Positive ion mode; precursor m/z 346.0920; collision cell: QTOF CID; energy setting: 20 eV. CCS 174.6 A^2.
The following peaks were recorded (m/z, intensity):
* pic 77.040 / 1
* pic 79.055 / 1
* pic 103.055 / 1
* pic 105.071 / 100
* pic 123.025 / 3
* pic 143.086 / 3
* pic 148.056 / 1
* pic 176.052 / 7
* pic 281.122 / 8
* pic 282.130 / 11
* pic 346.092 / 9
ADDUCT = [M+H]+
NEUTRAL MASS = 345.0835
FORMULA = C18H16FNO3S
RDBE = 11
NAME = 2-(4-fluorophenyl)-4-{[(4-methylphenyl)methanesulfonyl]methyl}-1,3-oxazole
SMILES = Cc1ccc(CS(=O)(=O)Cc2coc(-c3ccc(F)cc3)n2)cc1
